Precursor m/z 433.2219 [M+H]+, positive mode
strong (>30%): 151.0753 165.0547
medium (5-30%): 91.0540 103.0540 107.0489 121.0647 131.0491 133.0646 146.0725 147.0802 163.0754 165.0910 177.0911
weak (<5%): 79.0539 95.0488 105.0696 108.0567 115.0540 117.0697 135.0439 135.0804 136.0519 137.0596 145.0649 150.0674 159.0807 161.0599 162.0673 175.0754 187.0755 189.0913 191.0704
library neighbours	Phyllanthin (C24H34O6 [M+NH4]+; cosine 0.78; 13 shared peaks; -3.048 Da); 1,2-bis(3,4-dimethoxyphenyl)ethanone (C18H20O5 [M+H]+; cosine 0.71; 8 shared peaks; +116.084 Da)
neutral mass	432.2148
candidate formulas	C24H32O7 (-0.4 ppm), C23H27F3N4O (+2.1 ppm), C25H28N4O3 (-3.5 ppm), C18H33F4N2O3P (-4.3 ppm); 62 CHNOPSFCl formulas within 5 ppm
formula	C24H32O7
fragments	177.0911 C11H13O2+; 165.0547 C9H9O3+; 151.0753 C9H11O2+
np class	Shikimates and Phenylpropanoids; Lignans
smiles	COCC(Cc1ccc(OC)c(OC)c1)C(COC)Cc1cc(OC)c2c(c1)OCO2
name	Niranthin
reported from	Phyllanthus niruri, Phyllanthus urinaria, Phyllanthus virgatus, Phyllanthus amarus
instrument	Orbitrap ID-X
collision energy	60% (normalized)
